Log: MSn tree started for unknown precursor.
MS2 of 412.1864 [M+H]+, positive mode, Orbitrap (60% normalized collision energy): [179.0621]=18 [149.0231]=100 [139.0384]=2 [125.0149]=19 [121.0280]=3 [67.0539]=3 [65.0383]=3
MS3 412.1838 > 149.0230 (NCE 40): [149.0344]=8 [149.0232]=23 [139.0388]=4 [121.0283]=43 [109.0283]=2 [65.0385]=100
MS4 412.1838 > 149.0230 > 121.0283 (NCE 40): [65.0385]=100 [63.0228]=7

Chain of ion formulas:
C22H26N3O5+ -(C14H21N3O2)-> C8H5O3+ -(CO)-> C7H5O2+
1. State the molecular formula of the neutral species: C22H25N3O5
2. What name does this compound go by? 1-(2H-1,3-BENZODIOXOLE-5-CARBONYL)-4-[5-METHYL-4-(PYRROLIDINE-1-CARBONYL)-1,3-OXAZOL-2-YL]PIPERIDINE
3. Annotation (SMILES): Cc1oc(C2CCN(C(=O)c3ccc4c(c3)OCO4)CC2)nc1C(=O)N1CCCC1
